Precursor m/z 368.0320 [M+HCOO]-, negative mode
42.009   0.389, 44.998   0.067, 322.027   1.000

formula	C13H11Cl2N5O
neutral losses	CH2O2 (formic acid from the adduct) to 322.027
smiles	Cn1nnnc1NCc1ccc(-c2ccc(Cl)cc2Cl)o1
instrument	Orbitrap ID-X
collision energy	NCE 20
